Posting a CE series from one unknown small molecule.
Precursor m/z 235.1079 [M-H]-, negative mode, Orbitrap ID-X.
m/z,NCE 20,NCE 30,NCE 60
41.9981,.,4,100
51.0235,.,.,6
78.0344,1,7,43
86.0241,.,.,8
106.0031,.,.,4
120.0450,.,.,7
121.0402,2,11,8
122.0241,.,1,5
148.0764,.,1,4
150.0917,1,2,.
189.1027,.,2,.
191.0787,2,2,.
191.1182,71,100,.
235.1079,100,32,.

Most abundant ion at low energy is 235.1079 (C12H15N2O3-); at high energy it is 41.9981 (CNO-).
1. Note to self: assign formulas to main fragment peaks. 191.1182 C11H15N2O-; 121.0402 C6H5N2O-; 78.0344 C5H4N-; 41.9981 CNO-
2. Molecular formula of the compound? C12H16N2O3
3. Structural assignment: CC(C)C(C)(NC(=O)c1cccnc1)C(=O)O
